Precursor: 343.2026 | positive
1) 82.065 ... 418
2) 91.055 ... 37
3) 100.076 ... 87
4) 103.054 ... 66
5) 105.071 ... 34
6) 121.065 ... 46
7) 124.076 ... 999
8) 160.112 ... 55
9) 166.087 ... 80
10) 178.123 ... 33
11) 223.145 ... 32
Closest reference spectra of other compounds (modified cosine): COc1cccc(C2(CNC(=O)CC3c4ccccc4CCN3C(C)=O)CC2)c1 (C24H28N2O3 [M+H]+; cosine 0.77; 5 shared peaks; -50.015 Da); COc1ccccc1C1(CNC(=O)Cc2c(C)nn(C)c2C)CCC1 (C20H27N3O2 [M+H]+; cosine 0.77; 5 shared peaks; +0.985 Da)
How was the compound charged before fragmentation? [M+H]+
Which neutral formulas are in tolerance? C10H27FN8O2S (-2.5 ppm), C20H26N2O3 (+2.9 ppm), C20H29ClF2 (+8.0 ppm); 39 CHNOPSFCl formulas within 10 ppm
Neutral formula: C20H26N2O3
Which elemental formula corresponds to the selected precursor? C20H27N2O3+
For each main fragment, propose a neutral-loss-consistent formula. 166.087 C9H12NO2+, 160.112 C11H14N+, 124.076 C7H10NO+, 121.065 C8H9O+, 103.054 C8H7+, 100.076 C5H10NO+, 91.055 C7H7+, 82.065 C5H8N+
Structure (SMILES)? Cc1noc(C)c1C(C)CC(=O)N1CC(C)OCC1c1ccccc1
Instrument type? Bruker timsTOF Pro 2
CE: 40 eV
Collision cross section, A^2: 181.0
